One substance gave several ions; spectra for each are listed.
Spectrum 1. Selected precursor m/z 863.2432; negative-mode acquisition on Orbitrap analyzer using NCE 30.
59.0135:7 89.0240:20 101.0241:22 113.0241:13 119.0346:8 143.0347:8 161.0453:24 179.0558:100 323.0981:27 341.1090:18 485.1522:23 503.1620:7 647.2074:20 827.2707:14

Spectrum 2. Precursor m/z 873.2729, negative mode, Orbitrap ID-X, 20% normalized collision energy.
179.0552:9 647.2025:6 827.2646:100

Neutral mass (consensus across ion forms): 828.2738 from 863.2432 as [M+Cl]-; 828.2747 from 873.2729 as [M+HCOO]-
Chemical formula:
C30H52O26
Label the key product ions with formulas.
from the [M+HCOO]- precursor, 827.2646 C30H51O26-, 647.2025 C24H39O20-
State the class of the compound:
Organic oxygen compounds > Organooxygen compounds > Carbohydrates and carbohydrate conjugates
Metabolite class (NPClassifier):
Carbohydrates / Saccharides
What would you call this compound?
1F-Fructofuranosylnystose
Putative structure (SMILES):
OCC1OC(OC2(COC3(COC4(COC5(CO)OC(CO)C(O)C5O)OC(CO)C(O)C4O)OC(CO)C(O)C3O)OC(CO)C(O)C2O)C(O)C(O)C1O
Known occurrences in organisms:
Saussurea costus, Allium cepa
